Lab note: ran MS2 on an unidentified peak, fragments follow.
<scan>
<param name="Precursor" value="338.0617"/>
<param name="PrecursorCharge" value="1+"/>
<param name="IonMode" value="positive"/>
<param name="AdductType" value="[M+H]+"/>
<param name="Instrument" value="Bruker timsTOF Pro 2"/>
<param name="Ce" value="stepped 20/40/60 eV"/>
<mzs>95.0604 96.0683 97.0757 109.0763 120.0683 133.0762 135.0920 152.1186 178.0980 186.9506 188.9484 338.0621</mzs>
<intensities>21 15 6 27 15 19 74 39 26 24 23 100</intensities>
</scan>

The [M+H]+ assignment implies a neutral mass of 338.0617 - 1.0073 = 337.0544 Da.
The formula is C13H16BrN5O (+1.8 ppm, RDBE 8).
Fragments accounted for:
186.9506 C5H4BrN2O+, loss of C8H13N3
178.0980 C9H12N3O+, loss of C4H5BrN2
152.1186 C8H14N3+, loss of C5H3BrN2O
135.0920 C8H11N2+, loss of C5H6BrN3O
133.0762 C8H9N2+, loss of C5H8BrN3O
120.0683 C7H8N2+, loss of C6H9BrN3O
109.0763 C6H9N2+, loss of C7H8BrN3O
96.0683 C5H8N2+, loss of C8H9BrN3O
95.0604 C5H7N2+, loss of C8H10BrN3O
Answer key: 4-bromo-3-methyl-N-{2-methyl-5H,6H,7H,8H-imidazo[1,2-a]pyridin-6-yl}-1H-pyrazole-5-carboxamide (C13H16BrN5O); SMILES Cc1cn2c(n1)CCC(NC(=O)c1[nH]nc(C)c1Br)C2
